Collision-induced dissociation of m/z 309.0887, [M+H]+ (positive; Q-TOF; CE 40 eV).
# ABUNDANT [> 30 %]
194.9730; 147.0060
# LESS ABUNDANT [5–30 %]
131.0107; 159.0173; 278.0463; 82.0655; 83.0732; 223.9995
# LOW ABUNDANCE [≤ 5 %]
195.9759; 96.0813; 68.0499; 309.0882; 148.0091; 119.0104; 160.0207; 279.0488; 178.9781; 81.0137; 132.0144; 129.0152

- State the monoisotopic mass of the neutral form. 308.0806
- What's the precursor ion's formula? C12H16F3N2O2S+
- Main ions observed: 278.0463 C11H11F3NO2S+, 223.9995 C7H5F3NO2S+, 194.9730 C6H2F3O2S+, 131.0107 C6H2F3+, 83.0732 C5H9N+, 82.0655 C5H8N+
- m/z 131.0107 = C6H2F3+
- What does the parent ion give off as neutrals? CH5N (methylamine) to 278.0463
- Formula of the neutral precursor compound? C12H15F3N2O2S
- Ring/double-bond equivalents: 5
- Functional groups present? secondary amine; sulfonamide; benzene ring; pyrrolidine; aryl fluoride
- Predicted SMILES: CNCC1CCN(S(=O)(=O)c2ccc(F)c(F)c2F)C1
- Which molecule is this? methyl({[1-(2,3,4-trifluorobenzenesulfonyl)pyrrolidin-3-yl]methyl})amine
